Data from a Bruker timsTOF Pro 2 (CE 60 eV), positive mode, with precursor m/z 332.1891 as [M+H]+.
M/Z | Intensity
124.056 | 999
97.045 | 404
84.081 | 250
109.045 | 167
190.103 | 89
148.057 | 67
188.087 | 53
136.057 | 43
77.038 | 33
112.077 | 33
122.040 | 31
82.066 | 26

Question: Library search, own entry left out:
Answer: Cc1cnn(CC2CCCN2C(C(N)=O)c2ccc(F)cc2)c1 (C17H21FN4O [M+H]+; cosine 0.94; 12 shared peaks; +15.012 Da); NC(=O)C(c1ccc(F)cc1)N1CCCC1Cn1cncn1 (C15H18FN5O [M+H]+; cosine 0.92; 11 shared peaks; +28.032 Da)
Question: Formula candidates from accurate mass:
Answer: C17H22FN5O (+3.0 ppm), C17H25N5S (-3.8 ppm), C12H28F2N3O3P (-5.5 ppm), C12H22F5N5 (+6.9 ppm); 23 CHNOPSFCl formulas within 10 ppm
Question: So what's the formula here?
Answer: C17H22FN5O
Question: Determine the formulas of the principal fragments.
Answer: 190.103 C12H13FN+, 124.056 C7H7FN+, 109.045 C7H6F+, 97.045 C6H6F+, 84.081 C5H10N+
Question: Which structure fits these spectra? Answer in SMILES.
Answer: Cc1nc(C)n(CC2CCCN2C(C(N)=O)c2ccc(F)cc2)n1
